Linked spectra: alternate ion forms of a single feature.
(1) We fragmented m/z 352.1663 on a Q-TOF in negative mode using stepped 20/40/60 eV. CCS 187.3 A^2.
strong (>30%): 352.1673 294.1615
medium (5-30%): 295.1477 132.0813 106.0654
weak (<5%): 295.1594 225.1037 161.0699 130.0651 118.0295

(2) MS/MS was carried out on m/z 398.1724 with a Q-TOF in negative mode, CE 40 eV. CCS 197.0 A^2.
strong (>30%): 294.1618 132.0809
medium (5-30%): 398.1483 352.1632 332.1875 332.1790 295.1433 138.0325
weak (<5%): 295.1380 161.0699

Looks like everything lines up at 353.1736 from 352.1663 as [M-H]-; 353.1742 from 398.1724 as [M+HCOO]- neutral.
Q: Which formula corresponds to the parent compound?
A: C20H23N3O3
Q: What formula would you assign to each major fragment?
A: from the [M+HCOO]- precursor, 352.1632 C20H22N3O3-; 295.1433 C18H19N2O2-; 294.1618 C18H20N3O-; 132.0809 C9H10N-
Q: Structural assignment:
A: C(=O)(c1cccc(OCC(N)=O)c1)N1CCN(c2cccc(C)c2)CC1
